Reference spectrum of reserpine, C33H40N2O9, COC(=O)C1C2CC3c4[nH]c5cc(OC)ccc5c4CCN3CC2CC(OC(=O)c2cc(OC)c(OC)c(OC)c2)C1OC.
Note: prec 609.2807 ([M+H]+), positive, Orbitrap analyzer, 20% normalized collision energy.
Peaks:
BIG PEAKS [over 30%]: [195.0650; 609.2803]
MID-SIZE PEAKS [5 to 30%]: [174.0913; 286.0946; 397.2126]
SMALL PEAKS [up to 5%]: [154.0525; 236.1279; 365.1864; 448.1970]
